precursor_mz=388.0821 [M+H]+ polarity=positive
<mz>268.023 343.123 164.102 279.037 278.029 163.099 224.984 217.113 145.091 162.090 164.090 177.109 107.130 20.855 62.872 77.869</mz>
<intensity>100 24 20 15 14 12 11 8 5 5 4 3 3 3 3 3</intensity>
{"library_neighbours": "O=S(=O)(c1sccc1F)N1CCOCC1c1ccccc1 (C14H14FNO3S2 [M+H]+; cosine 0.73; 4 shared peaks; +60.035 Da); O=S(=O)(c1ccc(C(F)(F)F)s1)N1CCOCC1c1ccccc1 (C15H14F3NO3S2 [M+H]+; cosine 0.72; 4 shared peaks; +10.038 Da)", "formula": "C17H16F3NO4S", "smiles": "FC(F)(F)Oc1ccccc1S(=O)(=O)N1CCOCC1c1ccccc1", "instrument": "Bruker timsTOF Pro 2", "collision_energy": "20 eV", "ccs": "182.7"}
